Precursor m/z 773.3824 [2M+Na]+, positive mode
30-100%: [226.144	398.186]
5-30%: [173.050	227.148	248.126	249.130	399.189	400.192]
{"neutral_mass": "375.1958", "formula": "C20H26FN3O3", "fragments": "173.050 C10H6FN2+", "groups": "amide; alcohol; benzene ring; piperidine; aryl fluoride", "smiles": "c1(-c2noc(CCC(=O)N3CCC(CC)(CO)CC3)n2)ccc(F)c(C)c1", "name": "1-[4-ethyl-4-(hydroxymethyl)piperidin-1-yl]-3-[3-(4-fluoro-3-methylphenyl)-1,2,4-oxadiazol-5-yl]propan-1-one", "instrument": "Bruker timsTOF Pro 2", "collision_energy": "60 eV", "ccs": "271.5"}
